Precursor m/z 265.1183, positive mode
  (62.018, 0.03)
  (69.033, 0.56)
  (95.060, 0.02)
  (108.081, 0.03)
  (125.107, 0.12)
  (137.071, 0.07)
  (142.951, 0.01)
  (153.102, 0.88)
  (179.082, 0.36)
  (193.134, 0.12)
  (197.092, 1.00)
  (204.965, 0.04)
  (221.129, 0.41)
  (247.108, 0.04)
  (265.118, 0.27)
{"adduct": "[M+H]+", "candidate_formulas": "C13H16N2O4 (+0.1 ppm), C8H17ClN6O2 (+3.3 ppm), C7H17N6O3P (+4.0 ppm), C8H16F4N2O3 (+5.0 ppm); 7 CHNOPSFCl formulas within 5 ppm", "formula": "C13H16N2O4", "precursor_ion": "C13H17N2O4+", "fragments": "197.092 C9H13N2O3+, 153.102 C8H13N2O+, 69.033 C4H5O+", "smiles": "O=C(O)c1ncoc1C1CCCN(C(=O)C2CC2)C1", "instrument": "Orbitrap ID-X", "collision_energy": "NCE 20"}
